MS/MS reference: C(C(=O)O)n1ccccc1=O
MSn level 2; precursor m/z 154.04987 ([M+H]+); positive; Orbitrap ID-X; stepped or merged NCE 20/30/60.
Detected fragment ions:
strong (>30%): 53.03836 80.04913 [C5H6N+] 108.04415 [C6H6NO+] 136.03920 [C7H6NO2+]
medium (5-30%): 78.03349 [C5H4N+] 96.04407 [C5H6NO+] 126.05474 [C6H8NO2+] 154.04989 [C7H8NO3+]
